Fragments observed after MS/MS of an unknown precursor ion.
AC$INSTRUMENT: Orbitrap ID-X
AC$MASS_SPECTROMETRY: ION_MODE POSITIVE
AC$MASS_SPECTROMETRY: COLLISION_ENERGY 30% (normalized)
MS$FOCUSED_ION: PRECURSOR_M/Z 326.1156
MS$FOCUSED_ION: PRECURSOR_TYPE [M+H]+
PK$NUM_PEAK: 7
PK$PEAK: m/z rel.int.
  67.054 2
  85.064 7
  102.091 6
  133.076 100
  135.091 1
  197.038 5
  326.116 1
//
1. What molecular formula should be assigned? C14H19N3O4S
2. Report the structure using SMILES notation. CN1c2ccccc2N(CC(=O)NCC2CCCO2)S1(=O)=O
